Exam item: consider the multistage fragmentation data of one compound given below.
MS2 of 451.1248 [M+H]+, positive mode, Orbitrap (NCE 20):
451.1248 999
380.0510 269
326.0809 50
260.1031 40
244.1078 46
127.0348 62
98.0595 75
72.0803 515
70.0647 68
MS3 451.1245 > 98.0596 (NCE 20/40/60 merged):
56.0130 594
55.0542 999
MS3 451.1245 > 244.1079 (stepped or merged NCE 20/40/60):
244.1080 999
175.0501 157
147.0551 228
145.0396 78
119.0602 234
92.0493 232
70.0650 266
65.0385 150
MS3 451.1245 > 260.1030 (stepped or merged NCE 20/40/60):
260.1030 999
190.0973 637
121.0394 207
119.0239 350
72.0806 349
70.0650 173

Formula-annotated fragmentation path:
C20H21F2N4O4S+ -(C15H13F2N3O3S)-> C5H8NO+
C20H21F2N4O4S+ -(C7H7F2NO2S)-> C13H14N3O2+
Formula	C20H20F2N4O4S
Name	N-[(2,5-DIFLUOROPHENYL)METHYL]-2-METHYL-5-[4-(PYRROLIDINE-1-CARBONYL)-1H-PYRAZOL-5-YL]FURAN-3-SULFONAMIDE
Smiles	Cc1oc(-c2[nH]ncc2C(=O)N2CCCC2)cc1S(=O)(=O)NCc1cc(F)ccc1F
